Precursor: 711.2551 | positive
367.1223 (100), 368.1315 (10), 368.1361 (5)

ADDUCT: [2M+Na]+
NEUTRAL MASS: 344.1336
FORMULA: C19H18F2N2O2
RDBE: 11
INSTRUMENT: Bruker timsTOF Pro 2
COLLISION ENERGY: stepped 20/40/60 eV
CCS: 244.1
